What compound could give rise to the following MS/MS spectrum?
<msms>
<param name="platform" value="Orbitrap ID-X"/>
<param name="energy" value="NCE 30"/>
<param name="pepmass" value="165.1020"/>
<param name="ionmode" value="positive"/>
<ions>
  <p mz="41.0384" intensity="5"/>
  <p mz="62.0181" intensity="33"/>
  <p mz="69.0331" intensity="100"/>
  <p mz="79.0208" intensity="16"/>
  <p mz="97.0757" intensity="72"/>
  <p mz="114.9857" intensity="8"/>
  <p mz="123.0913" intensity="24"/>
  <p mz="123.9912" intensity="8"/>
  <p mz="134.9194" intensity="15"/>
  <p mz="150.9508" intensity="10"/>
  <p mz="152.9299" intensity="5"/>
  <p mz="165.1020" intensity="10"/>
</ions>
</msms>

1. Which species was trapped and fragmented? [M+H-H2O]+
2. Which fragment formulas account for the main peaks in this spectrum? 123.0913 C7H11N2+; 97.0757 C5H9N2+; 69.0331 C4H5O+; 41.0384 C3H5+
3. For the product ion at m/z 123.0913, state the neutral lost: C2H2O
4. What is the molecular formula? C9H14N2O2
5. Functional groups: carboxylic acid; pyrazole
6. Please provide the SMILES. Cc1cc(C)n(C(C)CC(=O)O)n1
